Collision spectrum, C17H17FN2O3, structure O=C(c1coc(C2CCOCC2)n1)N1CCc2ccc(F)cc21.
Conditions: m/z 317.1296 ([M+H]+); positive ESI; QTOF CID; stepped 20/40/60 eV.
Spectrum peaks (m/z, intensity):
67.0547 (4.4)  77.0389 (6.2)  79.0545 (5.8)  80.0508 (3.8)  94.0654 (16.2)  96.0811 (7.4)  106.0655 (9.9)  122.0604 (13.3)  124.0758 (7.2)  134.0604 (7.2)  136.0562 (3.4)  150.0554 (18.0)  152.0708 (16.5)  162.0555 (6.2)  180.0661 (99.9)  317.1304 (100.0)
Collision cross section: 174.8
